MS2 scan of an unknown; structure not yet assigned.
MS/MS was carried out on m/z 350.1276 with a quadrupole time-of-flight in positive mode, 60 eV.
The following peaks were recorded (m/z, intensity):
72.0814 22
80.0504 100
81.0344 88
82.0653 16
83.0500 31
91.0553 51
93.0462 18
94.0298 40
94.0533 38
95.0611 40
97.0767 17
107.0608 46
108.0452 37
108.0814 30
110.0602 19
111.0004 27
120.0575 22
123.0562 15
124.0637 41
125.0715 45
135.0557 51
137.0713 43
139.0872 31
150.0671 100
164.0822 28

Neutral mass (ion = [M+H]+): 350.1276 - 1.0073 = 349.1203 Da.
Even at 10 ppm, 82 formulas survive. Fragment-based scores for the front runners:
C12H17F2N5O5 +1.6 ppm, 100%
C13H13F2N9O -2.3 ppm, 100%
C17H20ClN3O3 +2.9 ppm, 98%
C15H16F5N3O -2.9 ppm, 100%
C16H20N3O4P +3.4 ppm, 100%
Fragment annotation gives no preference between C17H20ClN3O3 and C12H17F2N5O5; C17H20ClN3O3 is the formula (+2.9 ppm, RDBE 9).
Formulas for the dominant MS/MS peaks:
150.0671 C7H8N3O+, loss of C10H13ClO2
137.0713 C7H9N2O+, loss of C10H12ClNO2
135.0557 C7H7N2O+, loss of C10H14ClNO2
125.0715 C6H9N2O+, loss of C11H12ClNO2
107.0608 C6H7N2+, loss of C11H14ClNO3
95.0611 C5H7N2+, loss of C12H14ClNO3
91.0553 C7H7+, loss of C10H14ClN3O3
81.0344 C5H5O+, loss of C12H16ClN3O2
80.0504 C5H6N+, loss of C12H15ClN2O3
Hence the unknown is Cc1nnc(C23COCC2CN(CCOc2ccccc2Cl)C3)o1, corresponding to C17H20ClN3O3.
Note: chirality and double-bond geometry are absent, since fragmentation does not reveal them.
